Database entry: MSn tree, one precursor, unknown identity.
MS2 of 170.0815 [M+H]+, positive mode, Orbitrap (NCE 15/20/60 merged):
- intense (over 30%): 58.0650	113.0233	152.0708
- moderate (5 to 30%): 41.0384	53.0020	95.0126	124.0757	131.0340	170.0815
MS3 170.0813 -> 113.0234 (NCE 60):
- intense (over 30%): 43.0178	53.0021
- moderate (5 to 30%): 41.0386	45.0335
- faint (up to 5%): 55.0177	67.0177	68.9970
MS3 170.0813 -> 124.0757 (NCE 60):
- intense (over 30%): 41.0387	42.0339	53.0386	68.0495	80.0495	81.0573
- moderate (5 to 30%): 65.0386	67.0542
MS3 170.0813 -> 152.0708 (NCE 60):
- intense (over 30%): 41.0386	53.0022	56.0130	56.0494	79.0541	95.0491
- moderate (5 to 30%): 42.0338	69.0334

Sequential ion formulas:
C8H12NO3+ -(C3H7N)-> C5H5O3+
C8H12NO3+ -(CH2O2)-> C7H10NO+
C8H12NO3+ -(H2O)-> C8H10NO2+
Question: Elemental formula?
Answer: C8H11NO3
Question: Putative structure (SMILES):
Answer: O=C(O)C1(C(=O)NC2CC2)CC1
